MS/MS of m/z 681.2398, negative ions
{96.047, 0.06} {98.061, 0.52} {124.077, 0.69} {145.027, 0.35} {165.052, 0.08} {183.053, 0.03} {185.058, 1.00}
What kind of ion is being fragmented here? [2M-H]-. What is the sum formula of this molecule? C17H18F3NO3. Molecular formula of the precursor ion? C34H35F6N2O6-. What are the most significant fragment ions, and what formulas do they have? 185.058 C10H8F3-; 145.027 C7H4F3-; 124.077 C7H10NO-; 98.061 C5H8NO-. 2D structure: O=C(O)C1(C(=O)N2CCC(c3ccccc3C(F)(F)F)C2)CCC1. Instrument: Bruker timsTOF Pro 2. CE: 60 eV. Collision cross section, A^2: 242.4.
